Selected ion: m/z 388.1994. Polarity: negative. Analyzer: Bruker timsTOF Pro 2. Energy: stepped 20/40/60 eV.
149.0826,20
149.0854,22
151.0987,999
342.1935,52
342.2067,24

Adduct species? [M+HCOO]-. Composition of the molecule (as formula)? C18H25N5O2. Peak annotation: 342.1935 C18H24N5O2-, 151.0987 C7H11N4-. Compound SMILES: COc1ccc(C)cc1C(C)NC(=O)N1CCC(c2nnc[nH]2)CC1.
